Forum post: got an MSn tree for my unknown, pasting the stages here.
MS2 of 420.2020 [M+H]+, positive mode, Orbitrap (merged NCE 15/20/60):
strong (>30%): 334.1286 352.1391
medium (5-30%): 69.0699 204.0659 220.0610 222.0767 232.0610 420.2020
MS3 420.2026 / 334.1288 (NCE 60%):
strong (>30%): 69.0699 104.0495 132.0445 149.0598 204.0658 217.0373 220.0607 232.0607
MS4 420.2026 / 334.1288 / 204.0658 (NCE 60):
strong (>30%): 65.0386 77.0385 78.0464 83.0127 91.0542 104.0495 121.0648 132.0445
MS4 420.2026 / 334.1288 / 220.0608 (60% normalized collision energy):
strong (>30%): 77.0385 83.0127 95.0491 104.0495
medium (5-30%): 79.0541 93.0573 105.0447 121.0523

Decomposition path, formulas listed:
C22H30NO7+, minus C5H10O gives C17H20NO6+, minus C6H10O3 gives C11H10NO3+
C22H30NO7+, minus C5H10O gives C17H20NO6+, minus C6H10O2 gives C11H10NO4+
Neutral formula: C22H29NO7. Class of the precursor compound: Organic acids and derivatives > Carboxylic acids and derivatives > Amino acids, peptides, and analogues. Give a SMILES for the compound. C(=O)(O)C(C(C)CC)N1Cc2c(OCC=C(C)C)c(C)c(OC)c(C(=O)O)c2C1=O.
